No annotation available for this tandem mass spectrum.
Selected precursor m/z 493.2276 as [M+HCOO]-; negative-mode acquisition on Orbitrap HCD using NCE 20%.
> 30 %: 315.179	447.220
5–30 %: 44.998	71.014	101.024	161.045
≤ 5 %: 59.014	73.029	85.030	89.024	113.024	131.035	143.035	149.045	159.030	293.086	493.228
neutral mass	448.2308
precursor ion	C22H37O12-
fragments	161.045 C6H9O5-; 101.024 C4H5O3-; 44.998 CHO2-
formula	C21H36O10
class	Fatty acyl glycosides
np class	Terpenoids; Monoterpenoids; Acyclic monoterpenoids
smiles	C=CC(C)(CCC=C(C)C)OC1OC(COC2OCC(O)C(O)C2O)C(O)C(O)C1O
name	(R)-Linalyl beta-vicianoside
reported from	Vincetoxicum mongolicum
